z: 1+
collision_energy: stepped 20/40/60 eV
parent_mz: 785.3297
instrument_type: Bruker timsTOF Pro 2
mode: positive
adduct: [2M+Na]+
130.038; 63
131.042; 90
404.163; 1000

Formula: C19H20FN7O
Tentative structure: CC(C(=O)N1CCN(c2ncccn2)CC1)n1cc(-c2ccccc2F)nn1
